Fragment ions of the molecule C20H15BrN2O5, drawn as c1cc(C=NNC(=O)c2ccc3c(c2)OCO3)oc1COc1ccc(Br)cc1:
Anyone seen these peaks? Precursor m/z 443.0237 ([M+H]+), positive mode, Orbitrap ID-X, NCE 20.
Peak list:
SHORT [0-5%]: 443.024 [C20H16BrN2O5+] | TALL [30-100%]: 106.029 [C6H4NO+] / 149.023 [C8H5O3+] / 271.072 [C14H11N2O4+] / 272.079 [C14H12N2O4+]
